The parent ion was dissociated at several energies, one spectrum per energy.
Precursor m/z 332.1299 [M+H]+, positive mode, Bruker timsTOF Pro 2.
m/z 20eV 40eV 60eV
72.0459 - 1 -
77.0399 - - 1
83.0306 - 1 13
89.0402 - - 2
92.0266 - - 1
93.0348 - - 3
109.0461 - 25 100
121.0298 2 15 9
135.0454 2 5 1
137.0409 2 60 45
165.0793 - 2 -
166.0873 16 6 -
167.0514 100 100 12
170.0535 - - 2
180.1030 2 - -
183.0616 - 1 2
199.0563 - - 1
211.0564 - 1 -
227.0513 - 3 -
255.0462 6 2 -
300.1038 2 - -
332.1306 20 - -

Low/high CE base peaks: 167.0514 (C9H8FO2+) / 109.0461 (C7H6F+).
Formula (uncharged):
C18H18FNO4
Connectivity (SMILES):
COC(=O)c1cc(F)ccc1COc1ccc(C(=O)N(C)C)cc1
Compound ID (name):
methyl 2-{[4-(dimethylcarbamoyl)phenoxy]methyl}-5-fluorobenzoate
